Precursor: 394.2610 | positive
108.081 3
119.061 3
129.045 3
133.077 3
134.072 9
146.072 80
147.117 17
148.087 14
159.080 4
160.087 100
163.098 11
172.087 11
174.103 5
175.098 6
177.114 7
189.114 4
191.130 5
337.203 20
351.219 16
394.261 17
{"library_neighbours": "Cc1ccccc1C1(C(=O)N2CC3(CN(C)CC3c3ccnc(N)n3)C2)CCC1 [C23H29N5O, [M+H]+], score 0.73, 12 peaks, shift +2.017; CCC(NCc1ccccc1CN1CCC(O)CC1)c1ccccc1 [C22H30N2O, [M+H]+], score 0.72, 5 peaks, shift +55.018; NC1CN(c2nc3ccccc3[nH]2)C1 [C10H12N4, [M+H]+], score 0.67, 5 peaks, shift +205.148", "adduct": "[M+H]+", "candidate_formulas": "C23H31N5O (+2.2 ppm), C23H39NS2 (+3.4 ppm), C15H35N7O3S (+3.9 ppm), C17H36ClN5O3 (+7.8 ppm); 26 CHNOPSFCl formulas within 10 ppm", "formula": "C23H31N5O", "precursor_ion": "C23H32N5O+", "name": "1-[8-(2-aminopyrimidin-4-yl)-6-methyl-2,6-diazaspiro[3.4]octan-2-yl]-2-(4-tert-butylphenyl)ethan-1-one", "smiles": "CN1CC(c2ccnc(N)n2)C2(C1)CN(C(=O)Cc1ccc(C(C)(C)C)cc1)C2", "instrument": "Bruker timsTOF Pro 2", "collision_energy": "40 eV", "ccs": "202.4"}
